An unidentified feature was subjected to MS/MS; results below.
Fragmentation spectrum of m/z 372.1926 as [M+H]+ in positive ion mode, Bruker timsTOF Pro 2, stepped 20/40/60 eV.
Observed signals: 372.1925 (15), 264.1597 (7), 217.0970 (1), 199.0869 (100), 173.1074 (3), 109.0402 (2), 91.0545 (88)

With [M+H]+ as the ion type, we get M = 372.1926 - 1.0073 = 371.1853.
Accurate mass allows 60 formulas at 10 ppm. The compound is C20H25N3O4 (+2.2 ppm, 10 rings plus double bonds).
Proposed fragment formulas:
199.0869 C12H11N2O+, loss of C8H15NO3
91.0545 C7H7+, loss of C13H19N3O4; benzyl/tropylium
Best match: C1(N(CCC(=O)O)C(=O)c2cnn(Cc3ccccc3)c2C)CCOCC1 [C20H25N3O4]
